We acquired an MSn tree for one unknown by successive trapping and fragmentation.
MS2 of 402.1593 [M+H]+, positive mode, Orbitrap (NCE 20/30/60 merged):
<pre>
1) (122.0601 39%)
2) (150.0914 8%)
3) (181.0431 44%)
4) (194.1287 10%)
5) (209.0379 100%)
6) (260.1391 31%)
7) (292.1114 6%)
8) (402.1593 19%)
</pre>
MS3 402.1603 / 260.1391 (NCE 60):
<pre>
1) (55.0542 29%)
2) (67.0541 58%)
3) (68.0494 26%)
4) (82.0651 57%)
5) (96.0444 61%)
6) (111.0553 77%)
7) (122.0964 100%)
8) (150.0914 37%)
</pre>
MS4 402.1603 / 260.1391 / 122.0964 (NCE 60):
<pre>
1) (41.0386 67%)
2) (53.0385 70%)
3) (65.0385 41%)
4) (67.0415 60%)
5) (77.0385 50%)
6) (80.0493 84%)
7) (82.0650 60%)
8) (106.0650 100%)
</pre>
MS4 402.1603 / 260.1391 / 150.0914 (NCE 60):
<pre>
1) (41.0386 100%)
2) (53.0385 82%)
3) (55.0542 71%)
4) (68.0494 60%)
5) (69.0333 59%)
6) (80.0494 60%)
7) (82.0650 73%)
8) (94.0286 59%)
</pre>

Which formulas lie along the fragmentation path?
C19H24N5O3S+, minus C5H6N2OS gives C14H18N3O2+, minus C6H6N2O2 gives C8H12N+
C19H24N5O3S+, minus C5H6N2OS gives C14H18N3O2+, minus C5H6N2O gives C9H12NO+
formula: C19H23N5O3S
smiles: Cc1ccc(OCC2CCN(C(=O)CC3CSc4ncc(C)c(=O)n43)C2)nn1
